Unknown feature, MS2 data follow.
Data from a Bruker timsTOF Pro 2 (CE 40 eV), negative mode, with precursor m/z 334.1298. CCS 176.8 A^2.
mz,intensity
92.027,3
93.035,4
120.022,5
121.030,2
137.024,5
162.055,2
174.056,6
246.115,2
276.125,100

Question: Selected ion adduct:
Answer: [M-H]-
Question: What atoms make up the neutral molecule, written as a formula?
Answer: C17H21NO6
Question: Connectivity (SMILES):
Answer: O=C(O)COc1ccc(C(=O)N2CCOCC2C2CCCO2)cc1
